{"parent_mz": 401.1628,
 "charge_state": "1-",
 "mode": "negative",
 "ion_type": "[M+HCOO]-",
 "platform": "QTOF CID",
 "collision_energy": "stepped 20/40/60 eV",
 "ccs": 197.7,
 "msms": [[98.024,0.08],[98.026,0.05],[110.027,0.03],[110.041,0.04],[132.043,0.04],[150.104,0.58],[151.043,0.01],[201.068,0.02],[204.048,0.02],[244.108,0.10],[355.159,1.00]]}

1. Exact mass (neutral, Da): 356.1649
2. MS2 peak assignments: 355.159 C19H20FN4O2-; 244.108 C13H14N3O2-; 150.104 C8H12N3-
3. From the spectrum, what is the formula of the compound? C19H21FN4O2
4. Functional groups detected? amide, lactam, benzene ring, piperidine, pyrazole, aryl fluoride
5. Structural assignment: O=C(C1CC(=O)N(c2ccccc2F)C1)N1CCC(c2ccn[nH]2)CC1
6. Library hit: 1-(2-fluorophenyl)-4-[4-(1H-pyrazol-5-yl)piperidine-1-carbonyl]pyrrolidin-2-one
